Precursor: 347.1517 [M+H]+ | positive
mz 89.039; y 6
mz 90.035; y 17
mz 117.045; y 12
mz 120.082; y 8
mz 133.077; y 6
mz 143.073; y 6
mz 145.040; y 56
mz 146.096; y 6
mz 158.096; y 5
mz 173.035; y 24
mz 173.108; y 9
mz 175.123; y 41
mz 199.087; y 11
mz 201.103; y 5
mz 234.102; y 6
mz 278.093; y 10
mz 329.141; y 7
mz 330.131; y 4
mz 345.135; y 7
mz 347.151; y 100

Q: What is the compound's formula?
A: C20H18N4O2
Q: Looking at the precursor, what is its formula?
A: C20H19N4O2+
Q: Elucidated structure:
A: O=C(Nc1cccc2c1CN(C1CC1)C2)c1n[nH]c2ccccc2c1=O
Q: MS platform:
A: Bruker timsTOF Pro 2
Q: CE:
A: 20/40/60 eV combined
